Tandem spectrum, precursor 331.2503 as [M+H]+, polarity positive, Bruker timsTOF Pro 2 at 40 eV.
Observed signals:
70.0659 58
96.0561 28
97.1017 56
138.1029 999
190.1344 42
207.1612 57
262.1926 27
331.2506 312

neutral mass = 330.2420
precursor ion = C19H31N4O+
fragments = 207.1612 C11H19N4+; 138.1029 C7H12N3+; 70.0659 C4H8N+
diagnostic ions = 70.0659 = pyrrolinium (proline/pyrrolidine immonium)
formula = C19H30N4O
rdbe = 7
groups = amide; pyrrolidine
smiles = O=C(C1CCCCCC1)N1CCCC1c1nnc2n1CCCCC2
name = 1-cycloheptanecarbonyl-2-{5H,6H,7H,8H,9H-[1,2,4]triazolo[4,3-a]azepin-3-yl}pyrrolidine
